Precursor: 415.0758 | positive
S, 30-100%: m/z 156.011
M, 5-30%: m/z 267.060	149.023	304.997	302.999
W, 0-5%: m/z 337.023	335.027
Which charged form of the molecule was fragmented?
[M+H]+
What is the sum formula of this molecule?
C20H15FN2O5S
Best-matching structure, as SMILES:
O=C(O)c1ccccc1C(=O)Nc1ccc(S(=O)(=O)Nc2ccc(F)cc2)cc1
Instrument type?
Orbitrap ID-X
Which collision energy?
NCE 15%
